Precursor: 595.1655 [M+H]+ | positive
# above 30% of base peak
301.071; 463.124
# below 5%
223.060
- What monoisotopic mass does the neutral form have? 594.1585
- Formula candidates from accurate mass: C27H30O15 (-0.4 ppm), C24H28ClFN8O5S (+1.1 ppm), C19H37Cl2N6O7PS (+3.9 ppm); 452 CHNOPSFCl formulas within 5 ppm
- Best-fit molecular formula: C27H30O15
- Which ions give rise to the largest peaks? 463.124 C22H23O11+; 301.071 C16H13O6+
- Ontology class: Phenylpropanoids and polyketides > Coumarins and derivatives > Coumarin glycosides
- Natural-product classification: Shikimates and Phenylpropanoids; Coumarins
- Propose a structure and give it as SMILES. COc1cc(OC2OC(COC3OCC(O)(CO)C3O)C(O)C(O)C2O)c2c(-c3ccc(O)c(O)c3)cc(=O)oc2c1
- Best-documented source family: Rubiaceae
- Instrument: Orbitrap ID-X
- Which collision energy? NCE 15%
